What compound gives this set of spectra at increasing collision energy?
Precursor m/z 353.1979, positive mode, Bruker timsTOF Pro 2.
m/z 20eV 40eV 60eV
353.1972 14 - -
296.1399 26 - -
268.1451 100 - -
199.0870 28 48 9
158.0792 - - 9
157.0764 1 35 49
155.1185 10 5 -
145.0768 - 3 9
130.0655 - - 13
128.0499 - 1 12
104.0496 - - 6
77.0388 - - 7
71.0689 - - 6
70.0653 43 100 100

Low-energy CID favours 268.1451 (C16H18N3O+), whereas high-energy CID favours 70.0653 (C4H8N+).
adduct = [M+H]+
fragments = 296.1399 C17H18N3O2+; 268.1451 C16H18N3O+; 199.0870 C12H11N2O+; 157.0764 C10H9N2+; 128.0499 C9H6N+; 70.0653 C4H8N+
formula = C20H24N4O2
smiles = O=C(NC1CC1)C1CCCN1C(=O)CCc1cnn(-c2ccccc2)c1
